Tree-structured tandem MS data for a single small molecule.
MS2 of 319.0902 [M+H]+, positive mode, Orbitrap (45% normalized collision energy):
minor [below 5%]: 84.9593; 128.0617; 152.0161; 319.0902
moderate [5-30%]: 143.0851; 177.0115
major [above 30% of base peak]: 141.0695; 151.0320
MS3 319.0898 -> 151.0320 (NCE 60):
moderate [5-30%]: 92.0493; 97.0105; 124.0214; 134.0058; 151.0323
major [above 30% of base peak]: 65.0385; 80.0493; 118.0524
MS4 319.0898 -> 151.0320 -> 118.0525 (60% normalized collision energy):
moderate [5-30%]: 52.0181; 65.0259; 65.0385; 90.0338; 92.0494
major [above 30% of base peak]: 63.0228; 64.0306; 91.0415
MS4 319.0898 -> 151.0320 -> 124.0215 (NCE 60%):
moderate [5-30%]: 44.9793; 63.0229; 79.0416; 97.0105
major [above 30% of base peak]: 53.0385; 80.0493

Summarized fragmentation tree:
C19H15N2OS+ -(C12H8O)-> C7H7N2S+ -(HS)-> C7H6N2+
C19H15N2OS+ -(C12H8O)-> C7H7N2S+ -(CHN)-> C6H6NS+
- Empirical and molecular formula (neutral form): C19H14N2OS
- Propose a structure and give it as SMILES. O=C(Cc1cccc2ccccc12)Nc1ccc2scnc2c1
